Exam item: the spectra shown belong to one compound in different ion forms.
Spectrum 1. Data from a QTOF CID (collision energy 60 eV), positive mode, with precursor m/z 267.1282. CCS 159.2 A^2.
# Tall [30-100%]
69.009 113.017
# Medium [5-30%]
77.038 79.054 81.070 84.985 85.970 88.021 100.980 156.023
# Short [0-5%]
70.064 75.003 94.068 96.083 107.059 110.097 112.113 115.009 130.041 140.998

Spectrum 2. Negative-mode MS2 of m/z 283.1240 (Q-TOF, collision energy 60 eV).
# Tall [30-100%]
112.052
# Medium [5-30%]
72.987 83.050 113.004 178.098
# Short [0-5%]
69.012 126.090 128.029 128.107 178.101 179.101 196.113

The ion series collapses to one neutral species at 284.1315 from 267.1282 as [M+H-H2O]+; 284.1313 from 283.1240 as [M-H]-.
formula	C12H20N4O2S
fragments	from the [M+H-H2O]+ precursor, 156.023 C5H6N3OS+, 113.017 C4H5N2S+, 81.070 C6H9+, 79.054 C6H7+, 69.009 C2HN2O+
smiles	CCc1nnc(NC(=O)N(C)CC2(O)CCCC2)s1
